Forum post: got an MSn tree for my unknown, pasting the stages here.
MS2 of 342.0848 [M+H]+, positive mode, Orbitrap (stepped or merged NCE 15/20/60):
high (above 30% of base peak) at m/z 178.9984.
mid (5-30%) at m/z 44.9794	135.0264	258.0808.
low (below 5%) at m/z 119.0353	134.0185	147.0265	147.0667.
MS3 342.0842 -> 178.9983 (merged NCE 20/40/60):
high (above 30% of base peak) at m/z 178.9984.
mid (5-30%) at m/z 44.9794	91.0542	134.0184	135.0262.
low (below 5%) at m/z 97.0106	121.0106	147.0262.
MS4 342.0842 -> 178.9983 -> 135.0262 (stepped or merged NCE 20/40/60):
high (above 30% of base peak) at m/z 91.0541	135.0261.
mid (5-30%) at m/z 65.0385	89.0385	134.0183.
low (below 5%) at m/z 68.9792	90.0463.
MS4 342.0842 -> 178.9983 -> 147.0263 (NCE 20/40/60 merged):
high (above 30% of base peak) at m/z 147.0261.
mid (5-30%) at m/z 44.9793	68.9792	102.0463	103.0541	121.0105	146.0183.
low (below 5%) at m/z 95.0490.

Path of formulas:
C16H16N5S2+ -(C7H9N5)-> C9H7S2+ -(CS)-> C8H7S+
C16H16N5S2+ -(C7H9N5)-> C9H7S2+ -(S)-> C9H7S+
FORMULA	C16H15N5S2
SMILES	CCn1cnc2c(NC(c3cccs3)c3cccs3)ncnc21
